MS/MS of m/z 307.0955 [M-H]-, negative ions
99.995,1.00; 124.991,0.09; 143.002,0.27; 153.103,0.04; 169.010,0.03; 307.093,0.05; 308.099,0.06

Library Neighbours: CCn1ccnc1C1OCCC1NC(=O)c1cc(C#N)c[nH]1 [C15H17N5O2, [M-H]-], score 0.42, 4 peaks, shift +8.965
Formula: C14H17ClN4O2
Fragments: 143.002 C5H4ClN2O-, 124.991 C5H2ClN2-, 99.995 C4H3ClN-
Smiles: Cn1cc(C2OCCCC2NC(=O)c2cc(Cl)c[nH]2)cn1
Name: 4-chloro-N-[(2R,3S)-2-(1-methyl-1H-pyrazol-4-yl)oxan-3-yl]-1H-pyrrole-2-carboxamide
Instrument: Bruker timsTOF Pro 2
Collision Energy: 40 eV
Ccs: 190.4
